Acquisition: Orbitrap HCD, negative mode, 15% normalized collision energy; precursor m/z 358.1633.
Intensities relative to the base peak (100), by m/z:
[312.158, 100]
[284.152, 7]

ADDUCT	[M+HCOO]-
FORMULA	C15H19N7O
FRAGMENTS	312.158 C15H18N7O-
GROUPS	amide; benzene ring; imidazole
SMILES	CC(C)c1nc2ccc(NC(=O)CCCn3cnnn3)cc2[nH]1
